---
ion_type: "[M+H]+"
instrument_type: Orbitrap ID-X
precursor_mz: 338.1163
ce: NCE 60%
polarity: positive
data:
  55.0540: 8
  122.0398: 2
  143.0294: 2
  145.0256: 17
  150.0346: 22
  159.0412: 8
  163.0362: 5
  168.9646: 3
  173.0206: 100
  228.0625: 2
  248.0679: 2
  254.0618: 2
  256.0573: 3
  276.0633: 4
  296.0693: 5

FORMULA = C18H15F4NO
GROUPS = amide; benzene ring; trifluoromethyl; aryl fluoride
NAME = (6-fluoro-2-methyl-3,4-dihydroquinolin-1(2H)-yl)[3-(trifluoromethyl)phenyl]methanone
SMILES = CC1CCc2cc(F)ccc2N1C(=O)c1cccc(C(F)(F)F)c1
